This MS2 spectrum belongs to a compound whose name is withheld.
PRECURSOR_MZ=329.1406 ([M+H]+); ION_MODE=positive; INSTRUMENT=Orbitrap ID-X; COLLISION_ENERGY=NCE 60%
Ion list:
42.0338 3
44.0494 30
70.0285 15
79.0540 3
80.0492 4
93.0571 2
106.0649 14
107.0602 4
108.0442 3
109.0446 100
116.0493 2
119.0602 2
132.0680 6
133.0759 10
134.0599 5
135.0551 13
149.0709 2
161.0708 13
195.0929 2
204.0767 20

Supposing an [M+H]+ ion, M works out to 329.1406 - 1.0073 = 328.1333 Da.
Note: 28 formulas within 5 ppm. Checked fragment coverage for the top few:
C17H17FN4O2 -0.7 ppm, 100%
C12H18ClFN8 +1.9 ppm, 94%
C10H14F2N10O +4.0 ppm, 92%
C14H18F2N4O3 -4.2 ppm, 100%
Both C17H17FN4O2 and C14H18F2N4O3 annotate the same product ions, yet the formula is C17H17FN4O2 (-0.7 ppm, RDBE 11).
Which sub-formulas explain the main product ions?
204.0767 C10H10N3O2+, loss of C7H8FN
161.0708 C9H9N2O+, loss of C8H9FN2O
135.0551 C7H7N2O+, loss of C10H11FN2O
109.0446 C7H6F+, loss of C10H12N4O2; fluorobenzyl
106.0649 C7H8N+, loss of C10H10FN3O2
70.0285 C3H4NO+, loss of C14H14FN3O
44.0494 C2H6N+, loss of C15H12FN3O2
Record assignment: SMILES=O=C(NCCn1cc(-c2ccco2)cn1)NCc1ccc(F)cc1; formula=C17H17FN4O2
